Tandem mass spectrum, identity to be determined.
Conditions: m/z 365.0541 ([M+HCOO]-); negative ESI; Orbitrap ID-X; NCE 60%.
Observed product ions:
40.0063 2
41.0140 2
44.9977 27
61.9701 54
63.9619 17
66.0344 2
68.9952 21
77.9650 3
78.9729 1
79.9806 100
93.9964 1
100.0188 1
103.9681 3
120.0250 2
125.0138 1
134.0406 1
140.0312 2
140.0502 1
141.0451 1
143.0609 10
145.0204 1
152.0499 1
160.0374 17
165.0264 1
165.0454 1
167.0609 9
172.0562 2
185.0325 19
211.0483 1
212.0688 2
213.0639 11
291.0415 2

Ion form [M+HCOO]-; neutral M computed as 365.0541 - 44.9982 = 320.0559.
Exam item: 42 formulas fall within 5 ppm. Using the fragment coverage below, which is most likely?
C12H15F2N2O2PS -0.3 ppm, 93%
C11H11F3N4O2S +1.3 ppm, 100%
C8H12F4N4O3S -2.3 ppm, 99%
C6H12ClF3N8S +4.0 ppm, 94%
C8H18ClFN4O2S2 +4.8 ppm, 93%
Result: C11H11F3N4O2S explains the most MS/MS signal at +1.3 ppm, RDBE 7.
Fragment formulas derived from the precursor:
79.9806 H2NO2S-, loss of C12H10F3N3O2
68.9952 CF3-, loss of C11H12N4O4S
63.9619 O2S-, loss of C12H12F3N4O2
61.9701 NOS-, loss of C12H12F3N3O3
Substructures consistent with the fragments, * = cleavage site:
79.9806 *S(N)(=O)=O
68.9952 *C(F)(F)F
All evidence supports C11H11F3N4O2S with the connectivity NS(=O)(=O)CCc1cn(-c2ccccc2C(F)(F)F)nn1.
